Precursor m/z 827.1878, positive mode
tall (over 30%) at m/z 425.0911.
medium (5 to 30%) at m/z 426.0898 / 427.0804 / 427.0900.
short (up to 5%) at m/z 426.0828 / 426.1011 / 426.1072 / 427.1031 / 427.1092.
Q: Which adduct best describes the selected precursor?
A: [2M+Na]+
Q: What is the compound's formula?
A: C18H18N4O5S
Q: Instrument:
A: Bruker timsTOF Pro 2
Q: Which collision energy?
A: 20 eV
Q: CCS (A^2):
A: 260.9
